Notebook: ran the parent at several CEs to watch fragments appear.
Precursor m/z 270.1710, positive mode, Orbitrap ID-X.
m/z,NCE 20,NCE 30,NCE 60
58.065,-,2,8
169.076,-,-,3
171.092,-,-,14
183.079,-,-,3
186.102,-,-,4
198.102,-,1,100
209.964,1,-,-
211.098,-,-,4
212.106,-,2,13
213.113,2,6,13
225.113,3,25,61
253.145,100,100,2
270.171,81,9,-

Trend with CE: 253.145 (C15H17N4+) dominant early, 198.102 (C12H12N3+) dominant late.
1. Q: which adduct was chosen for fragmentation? [M+H]+
2. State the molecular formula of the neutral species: C15H19N5
3. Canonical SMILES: c1c(C)ccc2nc(NCCCN)c3ncc(C)n3c12
